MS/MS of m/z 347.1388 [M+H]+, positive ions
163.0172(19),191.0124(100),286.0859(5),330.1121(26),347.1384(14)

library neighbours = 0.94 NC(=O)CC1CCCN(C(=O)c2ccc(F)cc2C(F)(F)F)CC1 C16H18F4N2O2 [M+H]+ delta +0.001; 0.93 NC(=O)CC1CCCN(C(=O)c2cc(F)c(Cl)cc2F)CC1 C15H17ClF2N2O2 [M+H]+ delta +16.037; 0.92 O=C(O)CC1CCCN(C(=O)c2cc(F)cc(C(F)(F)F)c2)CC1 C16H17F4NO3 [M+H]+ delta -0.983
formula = C16H18F4N2O2
fragments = 330.1121 C16H16F4NO2+; 286.0859 C14H12F4NO+; 163.0172 C7H3F4+
neutral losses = H3N (ammonia) to 330.1121
groups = amide; benzene ring; trifluoromethyl; aryl fluoride
smiles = NC(=O)CC1CCCN(C(=O)c2c(F)cccc2C(F)(F)F)CC1
instrument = Bruker timsTOF Pro 2
collision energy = 20/40/60 eV combined
ccs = 166.0
